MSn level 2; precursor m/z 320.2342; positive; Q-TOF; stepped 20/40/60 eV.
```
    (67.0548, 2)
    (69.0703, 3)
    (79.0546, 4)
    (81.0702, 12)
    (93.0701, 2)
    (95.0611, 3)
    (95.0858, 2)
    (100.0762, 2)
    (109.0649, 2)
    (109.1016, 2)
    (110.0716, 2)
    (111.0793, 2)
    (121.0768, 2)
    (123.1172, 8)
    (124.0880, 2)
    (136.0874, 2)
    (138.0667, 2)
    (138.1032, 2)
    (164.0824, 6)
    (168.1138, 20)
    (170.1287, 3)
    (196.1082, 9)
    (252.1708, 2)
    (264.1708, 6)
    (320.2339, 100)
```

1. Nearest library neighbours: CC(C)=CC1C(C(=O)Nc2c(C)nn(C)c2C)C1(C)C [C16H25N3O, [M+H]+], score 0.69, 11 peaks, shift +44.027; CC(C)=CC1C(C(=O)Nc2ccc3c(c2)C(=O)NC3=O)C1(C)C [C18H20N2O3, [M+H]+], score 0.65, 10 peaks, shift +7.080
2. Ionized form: [M+H]+
3. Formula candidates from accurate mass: C18H29N3O2 (+3.0 ppm), C15H33N3O2S (-7.6 ppm), C23H29N (-9.6 ppm); 10 CHNOPSFCl formulas within 10 ppm
4. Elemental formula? C18H29N3O2
5. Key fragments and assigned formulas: 264.1708 C14H22N3O2+; 196.1082 C9H14N3O2+; 168.1138 C8H14N3O+; 164.0824 C8H10N3O+; 123.1172 C9H15+; 95.0611 C5H7N2+; 81.0702 C6H9+; 79.0546 C6H7+
6. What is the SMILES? c1(NC(=O)C2C(C=C(C)C)C2(C)C)c(C)nn(CCOC)c1C
